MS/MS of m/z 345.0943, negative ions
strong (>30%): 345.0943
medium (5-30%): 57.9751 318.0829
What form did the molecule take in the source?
[M-H]-
Formulas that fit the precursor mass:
C17H19ClN4S (-0.9 ppm), C11H20F2N2O6S (+1.6 ppm), C11H23O10P (-3.8 ppm); 46 CHNOPSFCl formulas within 5 ppm
Which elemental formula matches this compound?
C17H19ClN4S
Functional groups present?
aniline nitrogen; nitrile; benzene ring; aryl chloride
Proposed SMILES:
c1(Cl)cccc(NC2=NC(=S)N(CC#N)C23CCC(C)CC3)c1
Instrument:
Orbitrap ID-X
Energy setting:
NCE 20/45/60 merged
